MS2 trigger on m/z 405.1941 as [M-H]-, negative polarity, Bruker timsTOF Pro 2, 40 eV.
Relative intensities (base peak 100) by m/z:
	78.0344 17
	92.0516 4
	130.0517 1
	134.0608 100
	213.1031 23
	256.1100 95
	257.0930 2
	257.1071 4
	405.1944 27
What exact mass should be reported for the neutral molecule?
406.2005
Deduce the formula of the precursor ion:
C23H25N4O3-
Which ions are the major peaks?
256.1100 C14H14N3O2-, 213.1031 C13H13N2O-, 134.0608 C8H8NO-, 92.0516 C6H6N-, 78.0344 C5H4N-
m/z 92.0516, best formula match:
C6H6N-
Product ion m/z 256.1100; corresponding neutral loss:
C9H11NO
Q: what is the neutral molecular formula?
C23H26N4O3
Ring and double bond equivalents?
13
Which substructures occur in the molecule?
amide; alcohol; benzene ring; pyridine; pyrimidine
Write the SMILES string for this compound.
O=C(NCC(CO)Cc1cccnc1)c1ccc2c(=O)n3c(nc2c1)CCCCC3
